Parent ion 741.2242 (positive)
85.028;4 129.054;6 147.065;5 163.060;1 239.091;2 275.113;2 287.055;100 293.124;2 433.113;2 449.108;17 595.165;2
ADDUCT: [M+H]+
FORMULA: C33H40O19
PRECURSOR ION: C33H41O19+
FRAGMENTS: 449.108 C21H21O11+; 287.055 C15H11O6+; 147.065 C6H11O4+; 129.054 C6H9O3+; 85.028 C4H5O2+
CLASS: Phenylpropanoids and polyketides > Flavonoids > Flavonoid glycosides
NP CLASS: Shikimates and Phenylpropanoids > Flavonoids
SMILES: CC1OC(OCC2OC(Oc3c(-c4ccc(O)cc4)oc4cc(O)cc(O)c4c3=O)C(OC3OC(C)C(O)C(O)C3O)C(O)C2O)C(O)C(O)C1O
NAME: Clitorin
REPORTED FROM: Lysimachia nummularia, Lysimachia fortunei, Lysimachia christinae, among others
INSTRUMENT: Orbitrap ID-X
COLLISION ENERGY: 15% (normalized)
